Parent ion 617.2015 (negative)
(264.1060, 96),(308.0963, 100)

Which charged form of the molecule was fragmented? [2M-H]-. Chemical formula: C15H19NO4S. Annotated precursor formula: C30H37N2O8S2-. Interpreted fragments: 308.0963 C15H18NO4S-; 264.1060 C14H18NO2S-. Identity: 1-(2,3-dihydro-1H-indene-5-sulfonyl)piperidine-3-carboxylic acid. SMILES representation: N1(S(=O)(=O)c2ccc3c(c2)CCC3)CCCC(C(=O)O)C1. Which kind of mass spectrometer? Bruker timsTOF Pro 2. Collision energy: 40 eV. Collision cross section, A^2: 230.2.
